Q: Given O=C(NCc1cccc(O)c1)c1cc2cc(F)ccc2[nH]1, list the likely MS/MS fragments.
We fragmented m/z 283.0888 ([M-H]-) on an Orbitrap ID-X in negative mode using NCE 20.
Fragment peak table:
pk 134.041 8 = C8H5FN- / pk 148.040 17 = C8H6NO2- / pk 283.088 100 = C16H12FN2O2-
